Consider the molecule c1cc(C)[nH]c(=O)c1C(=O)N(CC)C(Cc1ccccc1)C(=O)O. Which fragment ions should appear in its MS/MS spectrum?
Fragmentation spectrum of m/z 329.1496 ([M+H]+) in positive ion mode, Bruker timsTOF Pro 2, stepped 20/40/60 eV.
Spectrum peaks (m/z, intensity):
80.0507:6[C5H6N+] 103.0549:3[C8H7+] 105.0707:2[C8H9+] 108.0451:12[C6H6NO+] 119.0738:5[C8H9N+] 120.0814:8[C8H10N+] 136.0400:100[C7H6NO2+] 148.1128:78[C10H14N+] 194.1182:12[C11H16NO2+] 283.1446:25[C17H19N2O2+] 311.1400:6[C18H19N2O3+]
